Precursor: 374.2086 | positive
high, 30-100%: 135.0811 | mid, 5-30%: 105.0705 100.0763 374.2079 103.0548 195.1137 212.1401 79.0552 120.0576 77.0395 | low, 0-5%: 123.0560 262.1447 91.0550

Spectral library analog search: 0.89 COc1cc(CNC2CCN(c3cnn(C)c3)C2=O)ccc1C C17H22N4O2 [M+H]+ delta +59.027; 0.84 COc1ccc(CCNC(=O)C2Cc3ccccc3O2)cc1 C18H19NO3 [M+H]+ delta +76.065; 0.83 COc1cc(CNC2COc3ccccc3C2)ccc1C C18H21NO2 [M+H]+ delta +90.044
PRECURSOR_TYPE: [M+H]+
What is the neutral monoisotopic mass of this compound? 373.2002
Candidate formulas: C20H33ClFNS (+1.9 ppm), C20H27N3O4 (+3.1 ppm), C15H33F2N3OS2 (-5.3 ppm); 54 CHNOPSFCl formulas within 10 ppm
What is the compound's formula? C20H27N3O4
Unsaturation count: 9
Molecular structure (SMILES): COc1cccc(C(C)C(=O)NC2(c3nc(C(C)C)no3)CCOCC2)c1
Name: 2-(3-methoxyphenyl)-N-{4-[3-(propan-2-yl)-1,2,4-oxadiazol-5-yl]oxan-4-yl}propanamide
Instrument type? Bruker timsTOF Pro 2
Energy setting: stepped 20/40/60 eV
Collision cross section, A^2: 188.7
